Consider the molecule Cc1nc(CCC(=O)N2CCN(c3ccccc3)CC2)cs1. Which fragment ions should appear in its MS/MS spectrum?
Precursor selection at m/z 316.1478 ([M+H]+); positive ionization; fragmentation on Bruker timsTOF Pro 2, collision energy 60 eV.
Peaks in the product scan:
DOMINANT (> 30 %): 70.9952, 85.0108, 112.0219 [C5H6NS+], 126.0375 [C6H8NS+] | INTERMEDIATE (5–30 %): 120.0809 [C8H10N+], 154.0326 [C7H8NOS+]
CCS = 180.1
